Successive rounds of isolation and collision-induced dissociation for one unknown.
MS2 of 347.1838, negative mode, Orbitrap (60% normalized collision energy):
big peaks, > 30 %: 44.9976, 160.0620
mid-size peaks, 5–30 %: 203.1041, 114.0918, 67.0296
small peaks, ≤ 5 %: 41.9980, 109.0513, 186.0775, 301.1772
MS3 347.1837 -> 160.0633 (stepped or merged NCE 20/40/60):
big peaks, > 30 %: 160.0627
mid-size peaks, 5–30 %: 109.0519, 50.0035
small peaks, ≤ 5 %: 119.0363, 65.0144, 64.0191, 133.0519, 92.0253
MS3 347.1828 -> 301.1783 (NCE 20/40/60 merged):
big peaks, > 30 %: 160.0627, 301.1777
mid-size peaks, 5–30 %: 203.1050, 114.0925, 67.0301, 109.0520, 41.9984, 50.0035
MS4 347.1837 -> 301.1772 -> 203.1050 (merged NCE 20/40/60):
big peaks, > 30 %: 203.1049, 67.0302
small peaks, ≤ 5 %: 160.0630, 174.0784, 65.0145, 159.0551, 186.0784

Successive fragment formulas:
C16H23N6O3- -(C9H17NO3)-> C7H6N5-
C16H23N6O3- -(CH2O2)-> C15H21N6O- -(C6H10O)-> C9H11N6-
Ionized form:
[M+HCOO]-
Molecular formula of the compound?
C15H22N6O
Molecular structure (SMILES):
CCC(CC)C(=O)NCCNc1ccc(-n2cccn2)nn1
Which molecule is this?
2-ethyl-N-(2-{[6-(1H-pyrazol-1-yl)-3-pyridazinyl]amino}ethyl)butanamide
